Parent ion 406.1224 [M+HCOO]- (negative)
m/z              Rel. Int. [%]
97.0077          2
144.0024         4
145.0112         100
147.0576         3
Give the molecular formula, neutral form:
C18H17F2N3O3
Present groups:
urea; benzene ring; pyridine; pyrrolidine; aryl fluoride
SMILES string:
Cc1cnccc1CNC(=O)N1CC2Oc3c(F)ccc(F)c3OC2C1
Instrument:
Bruker timsTOF Pro 2
Collision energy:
40 eV
Collision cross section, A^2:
196.8
